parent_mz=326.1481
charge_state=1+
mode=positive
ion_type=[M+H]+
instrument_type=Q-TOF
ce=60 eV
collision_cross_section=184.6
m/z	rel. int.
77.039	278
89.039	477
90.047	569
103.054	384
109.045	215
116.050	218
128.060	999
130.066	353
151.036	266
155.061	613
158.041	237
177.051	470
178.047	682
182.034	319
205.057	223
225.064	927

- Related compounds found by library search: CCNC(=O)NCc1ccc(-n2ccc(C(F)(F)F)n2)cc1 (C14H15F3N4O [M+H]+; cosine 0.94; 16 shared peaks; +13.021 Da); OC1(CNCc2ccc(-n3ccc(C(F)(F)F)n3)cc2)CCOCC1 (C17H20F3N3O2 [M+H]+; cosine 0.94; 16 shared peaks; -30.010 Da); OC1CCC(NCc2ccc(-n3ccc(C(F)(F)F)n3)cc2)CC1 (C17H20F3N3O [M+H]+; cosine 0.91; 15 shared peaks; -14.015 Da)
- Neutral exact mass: 325.1402
- Which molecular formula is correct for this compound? C16H18F3N3O
- What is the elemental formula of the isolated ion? C16H19F3N3O+
- What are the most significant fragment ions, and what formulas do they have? 225.064 C11H8F3N2+; 205.057 C11H7F2N2+; 155.061 C10H7N2+; 116.050 C8H6N+; 103.054 C8H7+; 89.039 C7H5+; 77.039 C6H5+
- Marker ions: 77.039 = phenyl
- Predicted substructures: secondary amine; benzene ring; pyrazole; trifluoromethyl
- Inferred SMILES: FC(F)(F)c1ccn(-c2ccc(CNC3CCOCC3)cc2)n1
